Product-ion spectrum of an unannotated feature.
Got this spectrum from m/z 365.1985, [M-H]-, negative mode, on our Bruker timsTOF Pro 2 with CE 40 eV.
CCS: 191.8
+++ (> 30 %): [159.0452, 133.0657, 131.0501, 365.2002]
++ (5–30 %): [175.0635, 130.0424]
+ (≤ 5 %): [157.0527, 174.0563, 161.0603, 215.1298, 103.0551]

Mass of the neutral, [M-H]- basis: 365.1985 + 1.0073 = 366.2058 Da
formula_candidates=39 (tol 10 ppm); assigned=C21H26N4O2; error=+0.5 ppm; rdbe=11
Given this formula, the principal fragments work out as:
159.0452 C10H7O2-, loss of C11H18N4
133.0657 C9H9O-, loss of C12H16N4O
131.0501 C9H7O-, loss of C12H18N4O
130.0424 C7H4N3-, loss of C14H21NO2
This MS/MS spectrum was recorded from CN1CCN(c2ncccc2CNC(=O)C2CCc3cccc(O)c32)CC1, which has the formula C21H26N4O2.
